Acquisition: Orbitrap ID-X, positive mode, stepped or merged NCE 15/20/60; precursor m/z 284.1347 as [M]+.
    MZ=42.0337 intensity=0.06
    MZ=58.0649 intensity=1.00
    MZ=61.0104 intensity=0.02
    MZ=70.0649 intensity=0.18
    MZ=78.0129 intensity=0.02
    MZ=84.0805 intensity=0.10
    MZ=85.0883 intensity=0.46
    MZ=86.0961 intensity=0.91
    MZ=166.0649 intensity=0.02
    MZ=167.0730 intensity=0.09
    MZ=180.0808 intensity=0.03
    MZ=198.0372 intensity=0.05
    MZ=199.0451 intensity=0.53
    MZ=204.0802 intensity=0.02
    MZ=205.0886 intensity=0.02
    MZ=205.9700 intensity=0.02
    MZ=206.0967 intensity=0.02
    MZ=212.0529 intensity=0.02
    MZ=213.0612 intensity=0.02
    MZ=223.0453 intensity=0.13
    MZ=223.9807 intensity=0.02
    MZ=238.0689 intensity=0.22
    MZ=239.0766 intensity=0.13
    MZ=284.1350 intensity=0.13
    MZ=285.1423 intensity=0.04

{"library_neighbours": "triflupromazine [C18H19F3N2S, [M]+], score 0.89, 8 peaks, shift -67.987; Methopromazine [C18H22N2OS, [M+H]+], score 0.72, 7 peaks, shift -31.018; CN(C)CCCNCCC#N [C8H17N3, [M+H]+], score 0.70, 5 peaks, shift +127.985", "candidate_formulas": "C13H23ClF2O2 (-0.8 ppm), C17H20N2S (+1.9 ppm), C16H22ClFO (+3.3 ppm); 12 CHNOPSFCl formulas within 5 ppm", "formula": "C17H20N2S", "class": "Phenothiazines", "smiles": "CN(C)CCCN1c2ccccc2Sc2ccccc21", "name": "promazine"}
